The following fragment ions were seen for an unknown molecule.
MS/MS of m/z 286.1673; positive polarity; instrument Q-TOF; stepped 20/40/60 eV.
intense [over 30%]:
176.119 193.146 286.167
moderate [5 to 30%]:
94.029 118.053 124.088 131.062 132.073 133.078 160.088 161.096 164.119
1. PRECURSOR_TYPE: [M+H]+
2. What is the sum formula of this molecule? C15H19N5O
3. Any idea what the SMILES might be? CN(C)c1ccc(C2CCCN2C(=O)c2cc[nH]c2)nn1
